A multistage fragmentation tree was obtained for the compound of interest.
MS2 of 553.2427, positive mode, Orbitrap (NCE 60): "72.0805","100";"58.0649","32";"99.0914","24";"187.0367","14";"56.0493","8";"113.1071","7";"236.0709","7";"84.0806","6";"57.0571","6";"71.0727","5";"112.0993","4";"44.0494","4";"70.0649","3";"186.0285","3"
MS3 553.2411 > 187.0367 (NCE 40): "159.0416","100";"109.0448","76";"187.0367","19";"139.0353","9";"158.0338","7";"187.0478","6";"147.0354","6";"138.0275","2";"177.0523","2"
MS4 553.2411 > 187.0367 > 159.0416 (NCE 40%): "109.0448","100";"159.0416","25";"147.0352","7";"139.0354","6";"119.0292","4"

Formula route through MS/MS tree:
C30H32F3N4O3+ -(C21H26N4O2)-> C9H6F3O+ -(CO)-> C8H6F3+
1. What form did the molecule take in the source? [M+H]+
2. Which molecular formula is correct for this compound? C30H31F3N4O3
3. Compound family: Benzene and substituted derivatives / Anilides
4. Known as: DDR1-IN-1
5. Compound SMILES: CCN1CCN(Cc2ccc(C(=O)Nc3ccc(C)c(Oc4ccc5c(c4)CC(=O)N5)c3)cc2C(F)(F)F)CC1
